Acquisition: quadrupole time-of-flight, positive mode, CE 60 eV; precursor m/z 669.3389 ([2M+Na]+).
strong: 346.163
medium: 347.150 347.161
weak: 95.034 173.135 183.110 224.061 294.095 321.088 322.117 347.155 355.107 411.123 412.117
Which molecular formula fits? C18H21N5O. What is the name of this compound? 2-(1-{1,6-dimethyl-1H-pyrazolo[3,4-b]pyridine-4-carbonyl}pyrrolidin-2-yl)-1-methyl-1H-pyrrole. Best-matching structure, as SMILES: Cc1cc(C(=O)N2CCCC2c2cccn2C)c2cnn(C)c2n1.
